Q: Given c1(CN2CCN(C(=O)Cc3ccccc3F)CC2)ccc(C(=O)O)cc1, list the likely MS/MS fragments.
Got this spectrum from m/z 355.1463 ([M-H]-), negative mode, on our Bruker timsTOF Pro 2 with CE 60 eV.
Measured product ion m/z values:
109.0464  0.320 | 116.0488  0.220 | 131.0376  0.073 | 132.0435  0.073 | 135.0247  1.000 | 144.0460  0.684 | 170.0314  0.034 | 170.0611  0.237 | 184.0761  0.069
Ion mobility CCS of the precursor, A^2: 181.1
